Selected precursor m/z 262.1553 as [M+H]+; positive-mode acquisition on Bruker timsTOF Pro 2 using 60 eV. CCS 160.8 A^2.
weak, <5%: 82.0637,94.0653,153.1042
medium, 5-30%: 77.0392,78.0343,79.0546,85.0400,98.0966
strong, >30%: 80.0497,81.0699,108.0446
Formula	C14H19N3O2
Smiles	Cn1cccc1C(=O)N1CC(=O)NC2CCCCC21
